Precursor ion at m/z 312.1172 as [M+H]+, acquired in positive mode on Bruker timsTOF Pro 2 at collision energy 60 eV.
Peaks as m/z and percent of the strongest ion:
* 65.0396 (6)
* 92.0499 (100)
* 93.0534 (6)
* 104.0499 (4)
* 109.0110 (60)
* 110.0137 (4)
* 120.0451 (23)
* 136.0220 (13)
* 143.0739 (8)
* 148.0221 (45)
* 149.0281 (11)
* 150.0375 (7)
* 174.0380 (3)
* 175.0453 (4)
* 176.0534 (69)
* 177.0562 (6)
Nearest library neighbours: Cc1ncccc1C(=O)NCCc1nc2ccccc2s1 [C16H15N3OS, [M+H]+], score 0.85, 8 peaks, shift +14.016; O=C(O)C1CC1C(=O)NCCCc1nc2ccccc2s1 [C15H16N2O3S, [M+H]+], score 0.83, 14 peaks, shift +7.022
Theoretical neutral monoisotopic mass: 311.1092
What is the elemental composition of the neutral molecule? C17H17N3OS
Annotated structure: Cc1ncccc1C(=O)NC(C)Cc1nc2ccccc2s1
